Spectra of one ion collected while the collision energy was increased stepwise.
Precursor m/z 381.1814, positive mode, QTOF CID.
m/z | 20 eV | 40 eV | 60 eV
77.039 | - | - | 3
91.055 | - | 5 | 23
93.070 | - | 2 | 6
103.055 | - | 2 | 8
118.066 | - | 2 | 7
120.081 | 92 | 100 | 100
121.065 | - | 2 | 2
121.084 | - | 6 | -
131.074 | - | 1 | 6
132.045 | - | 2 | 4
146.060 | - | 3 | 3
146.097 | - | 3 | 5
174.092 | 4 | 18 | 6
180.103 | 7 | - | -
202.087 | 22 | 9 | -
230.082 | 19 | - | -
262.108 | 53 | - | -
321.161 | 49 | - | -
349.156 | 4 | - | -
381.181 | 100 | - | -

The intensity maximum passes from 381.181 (C22H25N2O4+) at low energy to 120.081 (C8H10N+) at high energy.
{"adduct": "[M+H]+", "formula": "C22H24N2O4", "smiles": "c1(CC(NC(=O)C2CC(=O)N(c3ccc(C)cc3)C2)C(=O)OC)ccccc1"}
